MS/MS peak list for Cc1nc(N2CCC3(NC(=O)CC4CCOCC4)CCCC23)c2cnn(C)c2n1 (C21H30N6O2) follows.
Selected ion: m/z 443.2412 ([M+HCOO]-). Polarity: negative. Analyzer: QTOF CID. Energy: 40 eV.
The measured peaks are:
> 30 %: m/z 271.167	397.235
5–30 %: m/z 162.079	254.140
≤ 5 %: m/z 142.087	222.150	367.225
